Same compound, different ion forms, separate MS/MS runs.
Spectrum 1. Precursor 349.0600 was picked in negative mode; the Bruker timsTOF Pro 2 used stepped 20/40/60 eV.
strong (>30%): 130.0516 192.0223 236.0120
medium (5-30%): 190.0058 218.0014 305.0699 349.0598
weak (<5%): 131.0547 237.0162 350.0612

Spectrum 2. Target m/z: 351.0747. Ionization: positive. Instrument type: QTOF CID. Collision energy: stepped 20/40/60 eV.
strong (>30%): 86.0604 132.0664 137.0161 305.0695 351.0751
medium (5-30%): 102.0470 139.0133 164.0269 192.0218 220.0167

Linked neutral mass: 350.0673 from 349.0600 as [M-H]-, 350.0674 from 351.0747 as [M+H]+
Proposed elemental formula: C16H15ClN2O5. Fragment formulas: from the [M-H]- precursor, 305.0699 C15H14ClN2O3-; 218.0014 C11H5ClNO2-; 192.0223 C10H7ClNO-; 190.0058 C10H5ClNO-; 130.0516 C5H8NO3-. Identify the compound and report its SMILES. O=C(O)C1COCCN1C(=O)Cc1coc(-c2ccc(Cl)cc2)n1.
